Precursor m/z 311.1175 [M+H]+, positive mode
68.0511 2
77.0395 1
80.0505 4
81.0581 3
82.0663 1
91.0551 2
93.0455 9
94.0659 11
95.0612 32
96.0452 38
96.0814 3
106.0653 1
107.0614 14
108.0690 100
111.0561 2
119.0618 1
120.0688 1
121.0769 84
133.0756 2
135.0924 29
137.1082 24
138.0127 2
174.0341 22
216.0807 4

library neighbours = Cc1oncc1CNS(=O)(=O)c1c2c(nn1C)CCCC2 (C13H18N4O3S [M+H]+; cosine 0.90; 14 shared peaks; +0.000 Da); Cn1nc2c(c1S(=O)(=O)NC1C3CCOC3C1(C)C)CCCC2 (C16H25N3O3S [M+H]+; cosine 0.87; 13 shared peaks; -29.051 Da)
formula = C13H18N4O3S
name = 2-methyl-N-[(4-methyl-1,3-oxazol-5-yl)methyl]-4,5,6,7-tetrahydro-2H-indazole-3-sulfonamide
smiles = Cc1ncoc1CNS(=O)(=O)c1c2c(nn1C)CCCC2
instrument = Bruker timsTOF Pro 2
collision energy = 60 eV
ccs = 162.8
